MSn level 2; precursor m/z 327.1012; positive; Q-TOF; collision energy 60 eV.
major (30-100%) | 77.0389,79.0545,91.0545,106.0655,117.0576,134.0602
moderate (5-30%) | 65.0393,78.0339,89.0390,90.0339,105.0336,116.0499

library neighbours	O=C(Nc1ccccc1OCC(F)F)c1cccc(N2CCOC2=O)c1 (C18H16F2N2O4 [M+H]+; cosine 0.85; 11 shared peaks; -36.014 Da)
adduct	[M+H]+
candidate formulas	C14H18N2O5S (+0.9 ppm), C11H16F6O4 (-4.2 ppm), C12H12F6N4 (-8.3 ppm); 78 CHNOPSFCl formulas within 10 ppm
formula	C14H18N2O5S
precursor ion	C14H19N2O5S+
diagnostic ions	77.0389 = phenyl
smiles	CC1COCCN1S(=O)(=O)c1ccc(N2CCOC2=O)cc1
